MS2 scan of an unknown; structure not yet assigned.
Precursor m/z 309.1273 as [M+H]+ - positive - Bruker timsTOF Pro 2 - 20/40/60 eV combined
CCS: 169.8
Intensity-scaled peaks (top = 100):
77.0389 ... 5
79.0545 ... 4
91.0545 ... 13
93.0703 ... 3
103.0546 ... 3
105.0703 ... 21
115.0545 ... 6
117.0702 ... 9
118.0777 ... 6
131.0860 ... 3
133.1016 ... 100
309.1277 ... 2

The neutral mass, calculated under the [M+H]+ assumption, is 309.1273 - 1.0073 = 308.1200 Da.
Taking C15H20N2O3S from the 42 candidates at 10 ppm (+1.8 ppm error, RDBE 7).
Major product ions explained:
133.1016 C10H13+, loss of C5H8N2O3S
131.0860 C10H11+, loss of C5H10N2O3S
118.0777 C9H10+, loss of C6H11N2O3S
117.0702 C9H9+, loss of C6H12N2O3S
115.0545 C9H7+, loss of C6H14N2O3S
77.0389 C6H5+, loss of C9H16N2O3S; phenyl
Substructures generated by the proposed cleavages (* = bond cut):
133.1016 *c1c(C)c(C)cc(C)c1C
131.0860 *c1c(C)c(C)cc(C)c1C
Candidate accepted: Cc1cc(C)c(C)c(S(=O)(=O)Nc2c(C)noc2C)c1C, C15H20N2O3S.
